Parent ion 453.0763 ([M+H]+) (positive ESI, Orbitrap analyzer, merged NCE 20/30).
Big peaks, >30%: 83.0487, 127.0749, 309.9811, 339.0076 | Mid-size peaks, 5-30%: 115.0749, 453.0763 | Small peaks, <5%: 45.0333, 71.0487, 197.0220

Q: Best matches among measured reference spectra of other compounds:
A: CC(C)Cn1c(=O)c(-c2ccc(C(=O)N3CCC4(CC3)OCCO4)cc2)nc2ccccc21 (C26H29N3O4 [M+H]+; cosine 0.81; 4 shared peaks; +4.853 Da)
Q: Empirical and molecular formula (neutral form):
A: C17H19F3N2O5S2
Q: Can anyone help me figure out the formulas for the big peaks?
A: 339.0076 C11H10F3N2O3S2+, 309.9811 C10H7F3NO3S2+, 127.0749 C7H11O2+, 115.0749 C6H11O2+, 83.0487 C5H7O+
Q: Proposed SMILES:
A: Cc1sc(C)c(S(=O)(=O)N2CCC3(CC2)OCCO3)c1-c1cc(C(F)(F)F)on1
